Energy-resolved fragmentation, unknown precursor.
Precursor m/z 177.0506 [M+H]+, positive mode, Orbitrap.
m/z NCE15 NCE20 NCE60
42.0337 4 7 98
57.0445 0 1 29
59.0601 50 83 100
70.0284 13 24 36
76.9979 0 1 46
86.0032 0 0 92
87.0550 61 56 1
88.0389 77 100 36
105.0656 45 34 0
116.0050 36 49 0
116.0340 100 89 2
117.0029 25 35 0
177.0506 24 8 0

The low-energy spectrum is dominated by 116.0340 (C4H6NO3+), the high-energy spectrum by 59.0601 (C2H7N2+).
1. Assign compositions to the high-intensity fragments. 116.0340 C4H6NO3+; 105.0656 C3H9N2O2+; 88.0389 C3H6NO2+; 87.0550 C3H7N2O+; 70.0284 C3H4NO+; 59.0601 C2H7N2+; 57.0445 C2H5N2+; 42.0337 C2H4N+
2. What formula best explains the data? C5H8N2O5
3. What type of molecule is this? Organic acids and derivatives > Carboxylic acids and derivatives > Amino acids, peptides, and analogues
4. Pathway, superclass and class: Amino acids and Peptides; Small peptides
5. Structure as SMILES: NC(CNC(=O)C(=O)O)C(=O)O
6. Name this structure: Dencichin
7. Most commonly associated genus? Lathyrus
